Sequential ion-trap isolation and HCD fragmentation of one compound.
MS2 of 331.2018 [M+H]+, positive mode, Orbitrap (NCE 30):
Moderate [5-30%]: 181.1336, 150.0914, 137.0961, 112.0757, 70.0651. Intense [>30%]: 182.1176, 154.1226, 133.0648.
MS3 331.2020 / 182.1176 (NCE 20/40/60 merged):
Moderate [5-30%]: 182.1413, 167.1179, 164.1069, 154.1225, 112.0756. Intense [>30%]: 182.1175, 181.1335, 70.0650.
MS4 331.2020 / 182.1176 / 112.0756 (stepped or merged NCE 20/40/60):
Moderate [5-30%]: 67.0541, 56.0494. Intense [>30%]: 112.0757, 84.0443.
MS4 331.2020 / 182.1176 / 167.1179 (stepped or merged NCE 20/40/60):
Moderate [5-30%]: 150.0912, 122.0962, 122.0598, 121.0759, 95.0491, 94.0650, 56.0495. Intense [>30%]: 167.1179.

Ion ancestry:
C19H27N2O3+, minus C9H11NO gives C10H16NO2+, minus C4H6O gives C6H10NO+
1. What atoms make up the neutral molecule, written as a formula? C19H26N2O3
2. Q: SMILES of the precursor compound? CC1(C)C2OCCCC2C1(N)C(=O)NC1c2ccccc2CC1O
